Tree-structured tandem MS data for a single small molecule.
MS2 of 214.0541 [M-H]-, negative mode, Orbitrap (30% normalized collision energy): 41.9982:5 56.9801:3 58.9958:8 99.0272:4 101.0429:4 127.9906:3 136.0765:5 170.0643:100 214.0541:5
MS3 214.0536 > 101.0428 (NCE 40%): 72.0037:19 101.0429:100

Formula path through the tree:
C9H12NO3S- -(C4H3NO3)-> C5H9S-
Question: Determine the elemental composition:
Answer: C9H13NO3S
Question: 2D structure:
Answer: O=C(O)C1CSC2(CCCC2)C(=O)N1
Question: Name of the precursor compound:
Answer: (8S)-10-OXO-6-THIA-9-AZASPIRO[4.5]DECANE-8-CARBOXYLIC ACID
